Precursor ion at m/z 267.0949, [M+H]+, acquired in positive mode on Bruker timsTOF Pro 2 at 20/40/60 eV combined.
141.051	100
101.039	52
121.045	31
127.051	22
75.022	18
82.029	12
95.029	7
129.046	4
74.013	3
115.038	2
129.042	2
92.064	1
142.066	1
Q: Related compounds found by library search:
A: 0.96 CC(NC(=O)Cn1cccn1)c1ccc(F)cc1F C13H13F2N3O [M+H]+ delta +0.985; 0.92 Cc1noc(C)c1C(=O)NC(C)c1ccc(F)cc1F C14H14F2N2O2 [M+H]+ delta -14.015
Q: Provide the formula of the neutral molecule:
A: C13H12F2N2O2
Q: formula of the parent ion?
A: C13H13F2N2O2+
Q: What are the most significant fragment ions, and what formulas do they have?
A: 141.051 C8H7F2+, 121.045 C8H6F+, 101.039 C8H5+
Q: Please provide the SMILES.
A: c1(C)cc(C(=O)NC(C)c2ccc(F)cc2F)on1
